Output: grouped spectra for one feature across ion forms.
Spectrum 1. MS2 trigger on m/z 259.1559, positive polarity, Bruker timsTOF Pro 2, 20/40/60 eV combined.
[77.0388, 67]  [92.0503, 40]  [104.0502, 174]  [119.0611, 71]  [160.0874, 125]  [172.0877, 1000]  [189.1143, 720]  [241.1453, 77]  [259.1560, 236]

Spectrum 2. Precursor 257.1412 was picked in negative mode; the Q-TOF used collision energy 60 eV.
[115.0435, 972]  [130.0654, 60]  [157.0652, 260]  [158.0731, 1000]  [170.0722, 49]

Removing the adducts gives 258.1486 from 259.1559 as [M+H]+; 258.1485 from 257.1412 as [M-H]-.
Q: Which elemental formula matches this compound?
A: C14H18N4O
Q: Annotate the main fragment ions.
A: from the [M-H]- precursor, 170.0722 C10H8N3-, 158.0731 C9H8N3-
Q: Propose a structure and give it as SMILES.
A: n1[nH]c(CCNC(=O)CCC)nc1-c1ccccc1
